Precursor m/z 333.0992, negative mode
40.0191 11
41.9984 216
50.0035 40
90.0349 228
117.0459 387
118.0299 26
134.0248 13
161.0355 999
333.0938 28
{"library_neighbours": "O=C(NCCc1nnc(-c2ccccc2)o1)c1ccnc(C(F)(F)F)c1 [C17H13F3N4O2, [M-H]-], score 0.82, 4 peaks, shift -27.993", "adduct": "[M-H]-", "candidate_formulas": "C18H14N4O3 (-0.3 ppm), C10H16ClFN8O2 (-1.2 ppm), C10H24ClN2O6P (+1.3 ppm), C13H15ClN8O (+2.2 ppm), C18H17ClF2N2 (+4.9 ppm); 40 CHNOPSFCl formulas within 5 ppm", "formula": "C18H14N4O3", "fragments": "161.0355 C8H5N2O2-; 117.0459 C7H5N2-; 90.0349 C6H4N-; 50.0035 C3N-; 41.9984 CNO-", "diagnostic_ions": "41.9984 = cyanate", "smiles": "c1(NC(=O)NC(C)c2ccc(C#N)cc2)ccc2c(c1)C(=O)NC2=O", "instrument": "Orbitrap ID-X, MSn scans merged into one pseudo-MS2", "collision_energy": "stepped or merged NCE 15/20/30/40/60"}
